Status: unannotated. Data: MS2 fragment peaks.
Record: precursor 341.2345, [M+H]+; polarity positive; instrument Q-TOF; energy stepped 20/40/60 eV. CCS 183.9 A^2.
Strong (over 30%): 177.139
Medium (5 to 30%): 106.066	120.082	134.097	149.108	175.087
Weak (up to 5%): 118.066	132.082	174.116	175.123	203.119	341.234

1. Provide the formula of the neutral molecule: C20H28N4O
2. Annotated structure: N#CC1CCC(CNC(=O)N2CCCN(c3ccccc3)CC2)CC1
